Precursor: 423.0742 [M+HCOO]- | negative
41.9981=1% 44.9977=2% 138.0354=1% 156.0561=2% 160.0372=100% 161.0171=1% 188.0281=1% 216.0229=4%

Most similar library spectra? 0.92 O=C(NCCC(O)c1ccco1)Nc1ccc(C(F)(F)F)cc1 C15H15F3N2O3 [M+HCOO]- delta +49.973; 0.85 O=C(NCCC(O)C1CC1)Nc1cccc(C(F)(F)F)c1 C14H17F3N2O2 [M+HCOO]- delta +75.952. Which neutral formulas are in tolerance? C11H21ClFN2O7P (+0.3 ppm), C17H13F3N4OS (-0.6 ppm), C15H16F2O9 (-0.6 ppm), C11H12F6N4O4 (-0.7 ppm), C12H23ClO9S (+2.3 ppm); 83 CHNOPSFCl formulas within 5 ppm. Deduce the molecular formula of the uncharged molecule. C17H13F3N4OS. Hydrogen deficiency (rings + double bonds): 12. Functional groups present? urea; benzene ring; thiophene; trifluoromethyl. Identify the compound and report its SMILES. O=C(NCc1nccnc1-c1ccsc1)Nc1ccc(C(F)(F)F)cc1. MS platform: Orbitrap ID-X. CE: NCE 60%.
